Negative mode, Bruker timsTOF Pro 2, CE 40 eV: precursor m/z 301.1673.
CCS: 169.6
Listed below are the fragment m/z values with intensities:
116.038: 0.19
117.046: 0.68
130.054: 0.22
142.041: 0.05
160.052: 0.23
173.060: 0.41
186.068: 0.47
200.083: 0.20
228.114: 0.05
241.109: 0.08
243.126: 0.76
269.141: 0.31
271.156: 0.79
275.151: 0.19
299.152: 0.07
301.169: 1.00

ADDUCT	[M-H]-
NEUTRAL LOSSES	CH2O (formaldehyde) to 271.156
FORMULA	C16H22N4O2
SMILES	CC(CO)N1CCCN(C(=O)c2cccc3[nH]cnc23)CC1
